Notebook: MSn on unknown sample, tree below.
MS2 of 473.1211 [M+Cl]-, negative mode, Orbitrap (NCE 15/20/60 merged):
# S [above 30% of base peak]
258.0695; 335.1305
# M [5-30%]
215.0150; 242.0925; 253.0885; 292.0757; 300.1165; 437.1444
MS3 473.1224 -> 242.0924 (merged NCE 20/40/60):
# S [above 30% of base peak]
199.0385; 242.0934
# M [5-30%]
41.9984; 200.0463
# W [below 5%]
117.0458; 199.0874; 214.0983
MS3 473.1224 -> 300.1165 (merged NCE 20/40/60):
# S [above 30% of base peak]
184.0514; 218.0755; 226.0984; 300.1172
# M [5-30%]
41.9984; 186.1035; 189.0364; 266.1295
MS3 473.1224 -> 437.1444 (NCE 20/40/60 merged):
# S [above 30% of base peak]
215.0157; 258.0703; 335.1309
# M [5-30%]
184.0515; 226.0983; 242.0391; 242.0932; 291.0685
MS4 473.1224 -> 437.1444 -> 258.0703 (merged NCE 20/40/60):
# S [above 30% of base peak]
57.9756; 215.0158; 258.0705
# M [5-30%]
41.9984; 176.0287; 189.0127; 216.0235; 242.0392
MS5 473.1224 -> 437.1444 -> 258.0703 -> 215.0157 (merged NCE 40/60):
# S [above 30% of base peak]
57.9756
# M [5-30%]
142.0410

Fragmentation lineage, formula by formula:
C23H23ClFN4O2S- -(ClH)-> C23H22FN4O2S- -(C10H10FNO)-> C13H12N3OS- -(C3H7)-> C10H5N3OS-
formula: C23H23FN4O2S
smiles: CCC(SC1=Nc2ccccc2C2=NC(C(C)C)C(=O)N12)C(=O)Nc1ccc(F)cc1
